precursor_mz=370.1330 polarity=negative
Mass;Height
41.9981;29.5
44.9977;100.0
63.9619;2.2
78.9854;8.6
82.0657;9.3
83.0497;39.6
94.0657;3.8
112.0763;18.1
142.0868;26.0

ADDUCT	[M+HCOO]-
CANDIDATE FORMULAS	C16H23NO4S (+0.1 ppm), C19H20ClN3 (+0.7 ppm), C17H16FN5O (+2.8 ppm), C13H24FNO5S (-3.5 ppm); 21 CHNOPSFCl formulas within 5 ppm
FORMULA	C16H23NO4S
FRAGMENTS	142.0868 C7H12NO2-, 112.0763 C6H10NO-, 94.0657 C6H8N-, 83.0497 C5H7O-, 82.0657 C5H8N-, 78.9854 CH3O2S-, 41.9981 CNO-
SMILES	O1CC(C(=O)NCc2ccc(C)c(S(C)(=O)=O)c2)(C(C)C)C1
INSTRUMENT	Orbitrap ID-X
COLLISION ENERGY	NCE 60%
